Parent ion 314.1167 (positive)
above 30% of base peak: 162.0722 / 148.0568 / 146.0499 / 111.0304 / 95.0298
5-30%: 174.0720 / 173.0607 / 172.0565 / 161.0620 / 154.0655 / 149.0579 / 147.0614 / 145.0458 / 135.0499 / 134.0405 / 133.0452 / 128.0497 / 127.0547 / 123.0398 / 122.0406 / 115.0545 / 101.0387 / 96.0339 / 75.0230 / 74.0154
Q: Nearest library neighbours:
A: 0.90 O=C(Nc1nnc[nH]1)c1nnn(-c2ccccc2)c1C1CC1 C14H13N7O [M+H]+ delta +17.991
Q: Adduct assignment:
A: [M+H]+
Q: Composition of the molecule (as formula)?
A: C14H12FN7O
Q: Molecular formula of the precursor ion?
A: C14H13FN7O+
Q: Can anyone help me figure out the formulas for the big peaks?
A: 111.0304 C3H3N4O+; 95.0298 C6H4F+; 75.0230 C6H3+
Q: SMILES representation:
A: O=C(Nc1nnc[nH]1)c1nnn(-c2ccc(F)cc2)c1C1CC1
Q: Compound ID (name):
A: 5-cyclopropyl-1-(4-fluorophenyl)-N-(4H-1,2,4-triazol-3-yl)-1H-1,2,3-triazole-4-carboxamide
Q: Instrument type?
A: Bruker timsTOF Pro 2
Q: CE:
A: 60 eV
Q: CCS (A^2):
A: 175.5
